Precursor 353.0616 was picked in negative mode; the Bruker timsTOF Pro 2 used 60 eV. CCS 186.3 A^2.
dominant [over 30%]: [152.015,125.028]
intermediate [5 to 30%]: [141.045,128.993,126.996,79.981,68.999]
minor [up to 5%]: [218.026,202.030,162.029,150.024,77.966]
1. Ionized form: [M-H]-
2. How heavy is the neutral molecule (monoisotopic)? 354.0686
3. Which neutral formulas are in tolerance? C10H14Cl2F2N8 (+0.6 ppm), C15H15FN2O5S (+0.9 ppm), C12H11FN6O6 (-10.0 ppm); 134 CHNOPSFCl formulas within 10 ppm
4. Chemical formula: C15H15FN2O5S
5. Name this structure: N-[2-(cyclopropylmethoxy)-5-fluorophenyl]-5-sulfamoylfuran-3-carboxamide
6. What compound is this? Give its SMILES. NS(=O)(=O)c1cc(C(=O)Nc2cc(F)ccc2OCC2CC2)co1
